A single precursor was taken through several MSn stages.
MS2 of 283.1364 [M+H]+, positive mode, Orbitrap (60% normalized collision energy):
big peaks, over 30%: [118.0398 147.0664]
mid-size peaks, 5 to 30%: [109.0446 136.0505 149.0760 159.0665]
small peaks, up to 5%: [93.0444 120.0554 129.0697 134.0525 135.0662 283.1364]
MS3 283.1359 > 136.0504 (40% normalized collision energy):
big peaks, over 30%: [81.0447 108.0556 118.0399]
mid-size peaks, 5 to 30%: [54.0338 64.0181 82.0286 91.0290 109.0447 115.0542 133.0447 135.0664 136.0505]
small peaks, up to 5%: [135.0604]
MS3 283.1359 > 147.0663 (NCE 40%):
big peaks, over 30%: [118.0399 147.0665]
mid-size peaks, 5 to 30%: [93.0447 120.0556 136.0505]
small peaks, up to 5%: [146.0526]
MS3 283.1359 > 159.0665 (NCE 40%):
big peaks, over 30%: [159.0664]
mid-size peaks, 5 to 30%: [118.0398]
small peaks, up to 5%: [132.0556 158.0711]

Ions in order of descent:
C16H16FN4+ -(C9H9F)-> C7H7N4+
C16H16FN4+ -(C8H9F)-> C8H7N4+
formula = C16H15FN4
smiles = Fc1ccccc1C1CCN(c2ncnc3[nH]ccc23)C1
